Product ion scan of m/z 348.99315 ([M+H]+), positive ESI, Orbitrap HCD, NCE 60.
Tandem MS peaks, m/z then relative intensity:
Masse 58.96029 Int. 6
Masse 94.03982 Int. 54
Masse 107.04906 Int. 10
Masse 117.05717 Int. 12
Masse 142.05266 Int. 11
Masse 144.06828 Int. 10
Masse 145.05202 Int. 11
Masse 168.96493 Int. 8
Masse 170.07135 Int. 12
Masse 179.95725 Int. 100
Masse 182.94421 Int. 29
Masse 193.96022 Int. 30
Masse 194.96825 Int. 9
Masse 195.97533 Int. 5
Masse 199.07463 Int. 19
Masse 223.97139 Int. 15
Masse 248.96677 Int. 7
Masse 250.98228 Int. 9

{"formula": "C13H9BrN4O3", "name": "Azumolene", "smiles": "O=C1CN(N=Cc2ncc(-c3ccc(Br)cc3)o2)C(=O)N1"}
